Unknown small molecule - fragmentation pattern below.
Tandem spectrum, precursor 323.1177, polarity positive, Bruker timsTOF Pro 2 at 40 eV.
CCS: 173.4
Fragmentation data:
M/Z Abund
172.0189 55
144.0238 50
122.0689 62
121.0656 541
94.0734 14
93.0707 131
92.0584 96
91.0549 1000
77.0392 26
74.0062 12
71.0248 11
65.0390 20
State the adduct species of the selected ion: [M+H]+
Assigned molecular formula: C14H18N4O3S
Putative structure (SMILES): COc1ccccc1CN(C)C(=O)CSc1n[nH]c(=O)n1C
